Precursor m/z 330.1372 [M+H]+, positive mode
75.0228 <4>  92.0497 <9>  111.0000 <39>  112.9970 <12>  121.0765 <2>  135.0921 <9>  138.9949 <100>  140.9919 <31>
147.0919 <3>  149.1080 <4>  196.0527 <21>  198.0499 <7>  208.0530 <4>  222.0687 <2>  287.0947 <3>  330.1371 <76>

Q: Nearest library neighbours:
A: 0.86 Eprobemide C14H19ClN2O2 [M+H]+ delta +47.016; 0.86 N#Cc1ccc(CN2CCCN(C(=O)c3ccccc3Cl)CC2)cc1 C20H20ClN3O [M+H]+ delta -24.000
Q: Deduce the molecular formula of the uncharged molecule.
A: C18H20ClN3O
Q: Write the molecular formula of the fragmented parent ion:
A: C18H21ClN3O+
Q: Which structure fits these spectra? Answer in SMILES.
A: C1CCN(Cc2ccccn2)CCN1C(=O)c1ccc(Cl)cc1
Q: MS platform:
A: Bruker timsTOF Pro 2
Q: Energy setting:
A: 20/40/60 eV combined
Q: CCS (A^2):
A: 176.5
